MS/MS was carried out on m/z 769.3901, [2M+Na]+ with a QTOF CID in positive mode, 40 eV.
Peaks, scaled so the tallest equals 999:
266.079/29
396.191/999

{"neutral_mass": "373.2002", "formula": "C20H27N3O4", "name": "N-tert-butyl-2-({5-ethoxy-2-methyl-2H,3H,8H-furo[3,2-g]indol-7-yl}formamido)acetamide", "smiles": "C(=O)(NCC(=O)NC(C)(C)C)c1cc2c(OCC)cc3c(c2[nH]1)OC(C)C3"}
